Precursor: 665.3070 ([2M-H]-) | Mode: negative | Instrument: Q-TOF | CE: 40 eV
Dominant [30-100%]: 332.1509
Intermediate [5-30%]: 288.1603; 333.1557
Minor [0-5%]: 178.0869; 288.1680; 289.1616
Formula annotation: C18H23NO5
Identify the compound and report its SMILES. C(=O)(O)C12CCOCC1CN(C(=O)c1cc(C)c(OC)c(C)c1)C2
